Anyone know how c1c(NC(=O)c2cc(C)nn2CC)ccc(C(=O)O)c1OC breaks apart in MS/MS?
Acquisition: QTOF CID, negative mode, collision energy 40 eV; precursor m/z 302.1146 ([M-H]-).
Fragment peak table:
[
- 81.047   100 <C4H5N2->
- 134.024   74 <C7H4NO2->
- 242.094   62 <C13H12N3O2->
- 228.078   57 <C12H10N3O2->
- 200.083   46 <C11H10N3O->
- 118.029   24 <C7H4NO->
- 185.072   23
- 272.068   14 <C13H10N3O4->
- 214.062   12 <C11H8N3O2->
- 148.040   9 <C8H6NO2->
- 214.099   5 <C12H12N3O->
- 178.015   5 <C8H4NO4->
- 199.089   4
- 107.038   4 <C6H5NO->
- 133.016   4 <C7H3NO2->
- 213.055   4
- 230.094   3 <C12H12N3O2->
- 158.061   3
- 116.013   3 <C7H2NO->
- 146.061   3
]
